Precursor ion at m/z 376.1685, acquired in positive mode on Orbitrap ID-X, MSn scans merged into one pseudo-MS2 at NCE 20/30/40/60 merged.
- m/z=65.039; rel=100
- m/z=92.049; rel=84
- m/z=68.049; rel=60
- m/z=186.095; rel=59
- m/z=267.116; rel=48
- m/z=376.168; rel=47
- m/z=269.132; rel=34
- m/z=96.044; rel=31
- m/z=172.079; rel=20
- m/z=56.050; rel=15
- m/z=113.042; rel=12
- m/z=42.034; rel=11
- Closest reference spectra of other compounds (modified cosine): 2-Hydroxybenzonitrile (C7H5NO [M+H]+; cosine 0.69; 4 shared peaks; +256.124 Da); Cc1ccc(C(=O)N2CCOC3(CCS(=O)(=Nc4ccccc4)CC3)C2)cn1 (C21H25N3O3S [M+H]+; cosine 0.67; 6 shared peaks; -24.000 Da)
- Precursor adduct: [M+H]+
- Formulas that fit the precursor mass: C14H26ClN7OS (+1.1 ppm), C19H25N3O3S (-1.2 ppm), C13H31Cl2N5OS (-3.8 ppm); 41 CHNOPSFCl formulas within 5 ppm
- Elemental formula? C19H25N3O3S
- Interpreted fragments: 267.116 C13H19N2O2S+; 96.044 C5H6NO+; 92.049 C6H6N+; 68.049 C4H6N+; 65.039 C5H5+
- Suggested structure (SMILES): Cc1nocc1CN1CCOC2(CCS(=O)(=Nc3ccccc3)CC2)C1
